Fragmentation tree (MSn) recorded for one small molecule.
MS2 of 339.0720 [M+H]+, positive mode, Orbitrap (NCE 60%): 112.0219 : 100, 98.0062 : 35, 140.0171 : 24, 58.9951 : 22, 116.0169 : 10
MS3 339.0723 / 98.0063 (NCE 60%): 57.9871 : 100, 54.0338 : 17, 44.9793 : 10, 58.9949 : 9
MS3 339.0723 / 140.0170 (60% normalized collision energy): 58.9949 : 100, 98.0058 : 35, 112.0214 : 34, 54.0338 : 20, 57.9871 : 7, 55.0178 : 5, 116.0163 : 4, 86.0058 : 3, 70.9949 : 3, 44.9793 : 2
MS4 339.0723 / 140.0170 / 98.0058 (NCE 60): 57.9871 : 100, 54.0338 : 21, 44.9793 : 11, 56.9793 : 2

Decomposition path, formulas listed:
C14H13F2N4O2S+, minus C10H9F2N3O2 gives C4H4NS+
{"formula": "C14H12F2N4O2S", "smiles": "FC(F)COc1ncccc1-c1noc(CCc2nccs2)n1"}
